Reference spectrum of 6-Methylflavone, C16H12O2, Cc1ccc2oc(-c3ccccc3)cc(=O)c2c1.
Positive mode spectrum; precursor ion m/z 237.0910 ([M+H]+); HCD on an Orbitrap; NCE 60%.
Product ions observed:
SMALL (up to 5%):
194.073 [C14H10O+], 67.018, 181.101
MEDIUM (5 to 30%):
79.054 [C6H7+], 107.049, 65.038, 166.078, 178.078 [C14H10+], 109.065, 95.049, 165.070, 68.997, 105.033
LARGE (over 30%):
91.054, 237.092 [C16H13O2+], 129.033 [C9H5O+], 135.044, 103.054 [C8H7+]
